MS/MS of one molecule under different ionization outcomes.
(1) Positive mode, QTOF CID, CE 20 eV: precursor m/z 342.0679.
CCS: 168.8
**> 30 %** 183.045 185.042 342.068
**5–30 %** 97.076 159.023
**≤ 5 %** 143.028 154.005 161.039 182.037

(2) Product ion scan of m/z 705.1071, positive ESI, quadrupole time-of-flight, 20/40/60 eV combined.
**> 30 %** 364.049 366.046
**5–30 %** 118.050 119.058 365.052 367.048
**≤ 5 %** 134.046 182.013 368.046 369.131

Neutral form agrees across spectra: 341.0606 from 342.0679 as [M+H]+, 341.0589 from 705.1071 as [2M+Na]+.
1. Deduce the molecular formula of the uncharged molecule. C14H16ClN3O3S
2. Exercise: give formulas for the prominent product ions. from the [2M+Na]+ precursor, 364.049 C14H16ClN3NaO3S+, 119.058 C5H8N2Na+
3. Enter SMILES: c1ccc2c(c1Cl)OC(C)CN2S(=O)(=O)c1cn(C)c(C)n1
4. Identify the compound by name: 8-chloro-4-[(1,2-dimethyl-1H-imidazol-4-yl)sulfonyl]-2-methyl-3,4-dihydro-2H-1,4-benzoxazine
